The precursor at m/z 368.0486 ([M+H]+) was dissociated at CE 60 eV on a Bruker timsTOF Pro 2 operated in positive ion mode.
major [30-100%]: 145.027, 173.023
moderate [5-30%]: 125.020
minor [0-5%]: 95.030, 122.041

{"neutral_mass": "367.0402", "precursor_ion": "C16H10F4N3OS+", "formula": "C16H9F4N3OS", "groups": "amide, benzene ring, aryl fluoride", "smiles": "O=C(Nc1nc(-c2ccc(F)cc2)ns1)c1ccc(F)c(C(F)F)c1"}
